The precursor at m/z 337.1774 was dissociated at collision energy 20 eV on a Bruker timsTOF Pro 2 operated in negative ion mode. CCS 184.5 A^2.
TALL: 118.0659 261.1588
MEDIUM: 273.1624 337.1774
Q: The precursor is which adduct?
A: [M+HCOO]-
Q: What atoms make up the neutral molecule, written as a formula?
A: C16H24N2O3
Q: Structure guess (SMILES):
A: c1ccc(C(CO)NC(=O)NC2CCCCC2OC)cc1
Q: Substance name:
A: 1-(2-hydroxy-1-phenylethyl)-3-(2-methoxycyclohexyl)urea
